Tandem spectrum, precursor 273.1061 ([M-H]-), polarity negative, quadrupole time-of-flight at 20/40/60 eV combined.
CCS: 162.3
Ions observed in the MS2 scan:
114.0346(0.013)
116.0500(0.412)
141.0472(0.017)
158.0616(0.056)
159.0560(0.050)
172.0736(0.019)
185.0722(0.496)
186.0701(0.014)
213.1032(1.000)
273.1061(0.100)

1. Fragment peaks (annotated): 213.1032 C13H13N2O-; 185.0722 C11H9N2O-; 159.0560 C9H7N2O-; 158.0616 C10H8NO-; 116.0500 C8H6N-
2. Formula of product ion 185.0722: C11H9N2O-
3. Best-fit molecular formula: C15H18N2OS
4. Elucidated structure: CC1SCCN(C(=O)c2cccc3cc[nH]c23)C1C
